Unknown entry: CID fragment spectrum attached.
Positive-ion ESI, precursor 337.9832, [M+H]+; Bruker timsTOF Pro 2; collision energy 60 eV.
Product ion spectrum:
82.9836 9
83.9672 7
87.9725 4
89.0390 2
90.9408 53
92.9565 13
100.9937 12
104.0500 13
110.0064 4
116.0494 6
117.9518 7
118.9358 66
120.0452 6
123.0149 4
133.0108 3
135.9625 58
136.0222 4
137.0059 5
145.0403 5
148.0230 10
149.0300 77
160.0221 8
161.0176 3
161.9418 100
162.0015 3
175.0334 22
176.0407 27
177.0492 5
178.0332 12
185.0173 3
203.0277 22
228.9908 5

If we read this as [M+H]+, the neutral should be 337.9832 - 1.0073 = 336.9759 Da.
Of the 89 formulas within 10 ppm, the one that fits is C13H8ClN3O2S2 (+3.8 ppm, RDBE 11).
Observed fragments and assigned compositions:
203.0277 C10H7N2OS+, loss of C3H2ClNOS
176.0407 C9H8N2S+, loss of C4HClNO2S
161.9418 C4HClNO2S+, loss of C9H8N2S
135.9625 C3H3ClNOS+, loss of C10H6N2OS
118.9358 C3ClOS+, loss of C10H9N3OS
Matched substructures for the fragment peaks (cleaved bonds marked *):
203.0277 *C(=O)Nc1ccc(-c2nccs2)cc1
176.0407 *Nc1ccc(-c2nccs2)cc1
161.9418 *C(=O)c1snc(O)c1Cl
135.9625 *c1snc(O)c1Cl
Compound: c1(O)nsc(C(=O)Nc2ccc(-c3nccs3)cc2)c1Cl; Formula: C13H8ClN3O2S2
